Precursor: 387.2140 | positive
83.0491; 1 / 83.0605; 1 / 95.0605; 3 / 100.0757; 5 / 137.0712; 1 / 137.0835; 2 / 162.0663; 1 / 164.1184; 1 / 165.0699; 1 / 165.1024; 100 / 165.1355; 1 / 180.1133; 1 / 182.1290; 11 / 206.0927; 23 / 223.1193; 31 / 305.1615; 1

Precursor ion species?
[M+H]+
Mass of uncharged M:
386.2066
Candidate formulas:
C19H26N6O3 (+0.2 ppm), C17H35ClO7 (-1.1 ppm), C18H36ClFO3S (+2.5 ppm); 35 CHNOPSFCl formulas within 5 ppm
Candidate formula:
C19H26N6O3
Formula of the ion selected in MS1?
C19H27N6O3+
Which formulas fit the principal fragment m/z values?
223.1193 C10H15N4O2+, 206.0927 C10H12N3O2+, 165.1024 C9H13N2O+
2D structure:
Cn1cc(C2OCCCC2NC(=O)Nc2ccc(N3CCOCC3)nc2)cn1
MS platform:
Orbitrap ID-X
Energy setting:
NCE 30
